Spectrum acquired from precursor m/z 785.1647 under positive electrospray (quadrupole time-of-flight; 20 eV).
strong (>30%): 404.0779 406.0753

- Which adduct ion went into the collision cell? [2M+Na]+
- Suggest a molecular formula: C20H16ClN3O3
- Annotated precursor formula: C40H32Cl2N6NaO6+
